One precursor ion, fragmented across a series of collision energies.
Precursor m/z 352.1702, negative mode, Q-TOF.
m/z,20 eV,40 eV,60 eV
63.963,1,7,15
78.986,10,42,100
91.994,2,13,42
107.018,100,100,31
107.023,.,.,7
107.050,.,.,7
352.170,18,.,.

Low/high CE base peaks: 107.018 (C3H7O2S-) / 78.986 (CH3O2S-).
Adduct	[M-H]-
Fragments	107.018 C3H7O2S-; 78.986 CH3O2S-; 63.963 O2S-
Formula	C17H27N3O3S
Name	2-methanesulfonyl-N-[1-(4-phenylpiperazin-1-yl)propan-2-yl]propanamide
Smiles	c1ccccc1N1CCN(CC(C)NC(=O)C(C)S(C)(=O)=O)CC1
